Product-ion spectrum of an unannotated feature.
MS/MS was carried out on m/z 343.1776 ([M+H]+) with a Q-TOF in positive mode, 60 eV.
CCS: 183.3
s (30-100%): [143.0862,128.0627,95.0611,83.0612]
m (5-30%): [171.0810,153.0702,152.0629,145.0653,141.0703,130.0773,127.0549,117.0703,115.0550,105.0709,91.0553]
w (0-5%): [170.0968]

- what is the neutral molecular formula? C18H22N4O3
- Suggested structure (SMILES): Cc1n[nH]cc1CNC(=O)N1CCC(c2ccccc2C(=O)O)CC1
